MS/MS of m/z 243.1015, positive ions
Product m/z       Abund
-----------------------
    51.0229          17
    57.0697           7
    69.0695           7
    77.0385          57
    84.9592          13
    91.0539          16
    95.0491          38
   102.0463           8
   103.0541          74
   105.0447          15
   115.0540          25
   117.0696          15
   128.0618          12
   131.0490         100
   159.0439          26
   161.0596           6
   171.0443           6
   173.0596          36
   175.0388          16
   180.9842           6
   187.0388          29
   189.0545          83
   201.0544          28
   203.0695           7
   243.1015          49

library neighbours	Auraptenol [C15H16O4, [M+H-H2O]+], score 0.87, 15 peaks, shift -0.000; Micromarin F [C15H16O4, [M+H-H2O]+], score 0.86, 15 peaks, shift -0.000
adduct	[M+H-2H2O]+
formula	C15H18O5
np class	Shikimates and Phenylpropanoids / Coumarins / Simple coumarins
smiles	COc1ccc2ccc(=O)oc2c1CC(O)C(C)(C)O
name	Meranzin
reported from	Murraya paniculata, Phebalium tuberculosum, Murraya gleniei, among others
instrument	Orbitrap ID-X, MSn scans merged into one pseudo-MS2
collision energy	stepped or merged NCE 20/30/40/60
